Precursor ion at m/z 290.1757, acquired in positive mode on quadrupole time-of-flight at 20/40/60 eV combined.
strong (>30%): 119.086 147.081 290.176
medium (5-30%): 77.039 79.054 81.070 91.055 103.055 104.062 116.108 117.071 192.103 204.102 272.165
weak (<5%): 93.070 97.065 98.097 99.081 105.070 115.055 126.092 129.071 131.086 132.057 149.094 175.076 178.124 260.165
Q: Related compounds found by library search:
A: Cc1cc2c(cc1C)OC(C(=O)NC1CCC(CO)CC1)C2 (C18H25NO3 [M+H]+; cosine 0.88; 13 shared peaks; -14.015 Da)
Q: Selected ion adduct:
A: [M+H]+
Q: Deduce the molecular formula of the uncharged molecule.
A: C17H23NO3
Q: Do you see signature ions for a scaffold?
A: 91.055 = benzyl/tropylium, 77.039 = phenyl
Q: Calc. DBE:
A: 7
Q: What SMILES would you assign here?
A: Cc1cc2c(cc1C)OC(C(=O)NCCC1CCCO1)C2
